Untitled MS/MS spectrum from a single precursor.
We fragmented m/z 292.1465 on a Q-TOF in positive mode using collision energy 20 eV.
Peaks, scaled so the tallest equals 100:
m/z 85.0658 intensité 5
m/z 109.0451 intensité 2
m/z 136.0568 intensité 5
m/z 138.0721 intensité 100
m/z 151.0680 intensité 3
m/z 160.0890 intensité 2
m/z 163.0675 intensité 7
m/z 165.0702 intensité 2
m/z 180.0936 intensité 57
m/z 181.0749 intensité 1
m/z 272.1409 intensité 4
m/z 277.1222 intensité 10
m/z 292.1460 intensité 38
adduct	[M+H]+
formula	C15H18FN3O2
smiles	Cc1cc(F)cc(NCc2noc(C3CCOCC3)n2)c1
